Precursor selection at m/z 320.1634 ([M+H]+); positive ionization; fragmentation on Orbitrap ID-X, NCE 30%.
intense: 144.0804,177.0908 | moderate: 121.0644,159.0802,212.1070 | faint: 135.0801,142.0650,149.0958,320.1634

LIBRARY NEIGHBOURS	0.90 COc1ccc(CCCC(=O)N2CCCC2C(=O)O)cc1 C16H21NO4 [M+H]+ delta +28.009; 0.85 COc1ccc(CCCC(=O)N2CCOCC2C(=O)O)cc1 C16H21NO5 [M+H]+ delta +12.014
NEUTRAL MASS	319.1572
CANDIDATE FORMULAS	C11H19F2N7O2 (-2.2 ppm), C15H26ClNO4 (+3.4 ppm), C21H21NO2 (-3.5 ppm), C12H23FN5O2P (-3.8 ppm), C13H23ClFN5O (-4.4 ppm); 15 CHNOPSFCl formulas within 5 ppm
FORMULA	C21H21NO2
PRECURSOR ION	C21H22NO2+
FRAGMENTS	177.0908 C11H13O2+; 159.0802 C11H11O+; 144.0804 C10H10N+
RDBE	12
SMILES	COc1ccc(CCCC(=O)Nc2ccc3ccccc3c2)cc1
